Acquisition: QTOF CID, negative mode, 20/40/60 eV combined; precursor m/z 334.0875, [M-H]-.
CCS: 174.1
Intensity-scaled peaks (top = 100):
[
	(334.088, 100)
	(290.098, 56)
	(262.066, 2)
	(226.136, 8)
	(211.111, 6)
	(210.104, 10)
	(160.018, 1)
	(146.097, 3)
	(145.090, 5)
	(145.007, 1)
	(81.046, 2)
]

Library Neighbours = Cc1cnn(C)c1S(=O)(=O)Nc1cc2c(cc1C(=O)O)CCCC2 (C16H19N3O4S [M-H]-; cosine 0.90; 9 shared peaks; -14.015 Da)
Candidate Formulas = C15H17N3O4S (+2.4 ppm), C17H18ClNO4 (+7.0 ppm), C16H18NO5P (+7.5 ppm); 77 CHNOPSFCl formulas within 10 ppm
Formula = C15H17N3O4S
Precursor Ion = C15H16N3O4S-
Name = 3-(1-methyl-1H-pyrazole-5-sulfonamido)-5,6,7,8-tetrahydronaphthalene-2-carboxylic acid
Smiles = OC(=O)c1cc2c(cc1NS(=O)(=O)c1ccnn1C)CCCC2
